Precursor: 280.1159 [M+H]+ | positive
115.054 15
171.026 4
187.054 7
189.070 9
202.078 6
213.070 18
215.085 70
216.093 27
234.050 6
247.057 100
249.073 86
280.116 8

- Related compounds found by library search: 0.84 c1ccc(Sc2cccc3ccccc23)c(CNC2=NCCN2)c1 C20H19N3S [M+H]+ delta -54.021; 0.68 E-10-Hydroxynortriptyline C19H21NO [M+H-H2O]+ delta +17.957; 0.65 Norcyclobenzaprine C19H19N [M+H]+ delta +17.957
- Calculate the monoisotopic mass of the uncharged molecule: 279.1082
- Formula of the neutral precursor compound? C18H17NS
- List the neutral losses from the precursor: CH5N (methylamine) to 249.073
- Contained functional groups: secondary amine, benzene ring
- Candidate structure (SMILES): c1cccc2cccc(Sc3ccccc3CNC)c12
- Name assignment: IFN alpha-IFNAR-IN-1
- MS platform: Orbitrap ID-X, MSn scans merged into one pseudo-MS2
- Which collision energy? merged NCE 15/20/40/60
